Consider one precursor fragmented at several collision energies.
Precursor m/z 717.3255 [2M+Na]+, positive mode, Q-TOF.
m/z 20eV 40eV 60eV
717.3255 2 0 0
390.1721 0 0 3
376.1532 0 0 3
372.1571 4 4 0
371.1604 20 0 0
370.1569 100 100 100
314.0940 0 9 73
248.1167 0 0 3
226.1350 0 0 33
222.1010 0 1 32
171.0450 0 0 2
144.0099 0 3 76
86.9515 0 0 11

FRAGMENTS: 222.1010 C12H13N3Na+; 144.0099 C3H7NNaO2S+; 86.9515 NaO2S+
FORMULA: C18H25N3O2S
SMILES: CC(C)(C)S(=O)(=O)CCN1CC=C(c2c[nH]c3ncccc23)CC1
